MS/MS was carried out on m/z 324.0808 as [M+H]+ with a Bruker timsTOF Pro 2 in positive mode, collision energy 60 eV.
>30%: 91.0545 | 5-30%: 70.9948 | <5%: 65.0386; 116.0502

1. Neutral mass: 323.0728
2. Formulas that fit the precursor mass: C17H13N3O2S (+2.1 ppm), C9H14F5N3O2S (+2.6 ppm), C7H20ClFN5O2PS (-3.9 ppm), C9H9F4N7O2 (-5.8 ppm), C11H21ClF3NS2 (-6.4 ppm); 72 CHNOPSFCl formulas within 10 ppm
3. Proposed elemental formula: C17H13N3O2S
4. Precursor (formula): C17H14N3O2S+
5. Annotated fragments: 91.0545 C7H7+
6. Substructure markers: 91.0545 = benzyl/tropylium
7. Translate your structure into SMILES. O=c1oc2cccnc2n1Cc1csc(Cc2ccccc2)n1
